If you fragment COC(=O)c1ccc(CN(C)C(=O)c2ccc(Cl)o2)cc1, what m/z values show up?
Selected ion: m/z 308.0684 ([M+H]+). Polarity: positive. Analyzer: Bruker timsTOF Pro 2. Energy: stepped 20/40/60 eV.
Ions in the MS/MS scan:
- s [30-100%]: 121.0653 [C8H9O+] / 149.0604 [C9H9O2+] / 308.0690 [C15H15ClNO4+]
- m [5-30%]: 77.0393 [C6H5+] / 90.0467 [C7H6+] / 91.0548 [C7H7+] / 118.0417
- w [0-5%]: 128.9743 [C5H2ClO2+]
